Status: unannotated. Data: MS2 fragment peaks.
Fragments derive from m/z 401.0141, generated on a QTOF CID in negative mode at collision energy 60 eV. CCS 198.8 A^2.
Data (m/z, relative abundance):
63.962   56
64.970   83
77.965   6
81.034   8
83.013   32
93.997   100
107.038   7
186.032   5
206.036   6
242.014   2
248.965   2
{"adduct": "[M-H]-", "formula": "C16H16Cl2N2O4S", "smiles": "CNS(=O)(=O)c1cc(C(=O)N2CCc3c(Cl)cc(Cl)cc3C2)c(C)o1"}
